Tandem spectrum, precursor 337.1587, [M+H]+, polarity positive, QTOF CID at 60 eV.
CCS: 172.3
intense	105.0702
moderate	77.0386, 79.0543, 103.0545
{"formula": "C17H24N2O3S", "groups": "amide, tertiary amine, benzene ring, piperazine", "smiles": "Cc1cccc(CN2CCN(C(=O)C3CCS(=O)(=O)C3)CC2)c1"}
